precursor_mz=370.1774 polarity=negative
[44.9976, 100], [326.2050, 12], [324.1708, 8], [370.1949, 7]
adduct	[M+HCOO]-
formula	C19H23N3O2
rdbe	10
smiles	CC(C)(C)c1ccc(C(=O)NCCNC(=O)c2ccccn2)cc1
instrument	Orbitrap ID-X
collision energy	NCE 15/20/60 merged
